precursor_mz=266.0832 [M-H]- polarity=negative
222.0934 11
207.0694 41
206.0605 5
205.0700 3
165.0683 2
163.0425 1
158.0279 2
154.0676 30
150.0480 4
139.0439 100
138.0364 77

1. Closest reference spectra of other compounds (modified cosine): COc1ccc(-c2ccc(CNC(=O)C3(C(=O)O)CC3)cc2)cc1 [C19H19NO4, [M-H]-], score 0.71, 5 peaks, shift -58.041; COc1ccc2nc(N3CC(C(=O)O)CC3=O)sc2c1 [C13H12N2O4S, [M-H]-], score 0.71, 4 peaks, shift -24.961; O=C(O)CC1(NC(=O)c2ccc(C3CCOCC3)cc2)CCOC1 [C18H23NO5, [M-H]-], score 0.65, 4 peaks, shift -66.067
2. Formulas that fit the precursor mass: C13H14FNO4 (-0.8 ppm), C7H18N5O2PS (-5.3 ppm), C11H13F4NO2 (+8.4 ppm); 22 CHNOPSFCl formulas within 10 ppm
3. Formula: C13H14FNO4
4. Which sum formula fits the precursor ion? C13H13FNO4-
5. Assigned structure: COc1ccc(N(C)C(=O)C2(C(=O)O)CC2)cc1F
6. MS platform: Bruker timsTOF Pro 2
7. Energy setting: stepped 20/40/60 eV
8. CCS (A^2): 168.9
